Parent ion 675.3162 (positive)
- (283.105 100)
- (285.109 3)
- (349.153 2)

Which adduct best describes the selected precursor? [2M+Na]+
What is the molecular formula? C19H22N2O3
What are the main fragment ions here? 283.105 C14H16N2NaO3+
Write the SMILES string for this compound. C1CC1NC(=O)c1cc(OC)ccc1NC(=O)C1CC2C=CC1C2
Which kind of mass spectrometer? Bruker timsTOF Pro 2
Collision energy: 60 eV
Collision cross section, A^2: 258.5
